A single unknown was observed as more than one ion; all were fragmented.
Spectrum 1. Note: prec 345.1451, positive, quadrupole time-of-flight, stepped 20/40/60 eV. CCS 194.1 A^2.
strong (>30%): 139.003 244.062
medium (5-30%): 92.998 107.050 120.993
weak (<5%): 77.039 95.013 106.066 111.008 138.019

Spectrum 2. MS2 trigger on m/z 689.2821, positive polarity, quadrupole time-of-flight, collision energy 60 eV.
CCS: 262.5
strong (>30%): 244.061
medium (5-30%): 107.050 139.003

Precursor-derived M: 344.1378 from 345.1451 as [M+H]+; 344.1374 from 689.2821 as [2M+H]+.
1. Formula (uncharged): C18H20N2O5
2. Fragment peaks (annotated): from the [2M+H]+ precursor, 244.061 C13H10NO4+, 139.003 C6H3O4+
3. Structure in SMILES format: CC(=O)N(Cc1ccc(NC(=O)c2cc(C(=O)O)co2)cc1)C(C)C
